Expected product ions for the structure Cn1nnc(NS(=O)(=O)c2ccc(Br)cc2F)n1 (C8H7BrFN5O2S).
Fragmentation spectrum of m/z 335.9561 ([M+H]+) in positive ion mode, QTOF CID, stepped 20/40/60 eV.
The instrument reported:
94.021 0.054
99.054 0.077
113.994 0.136
148.940 0.033
160.940 0.072
172.940 0.122
188.935 0.124
192.913 0.098
200.946 0.039
220.907 0.686
236.902 0.078
335.957 1.000
CCS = 158.8
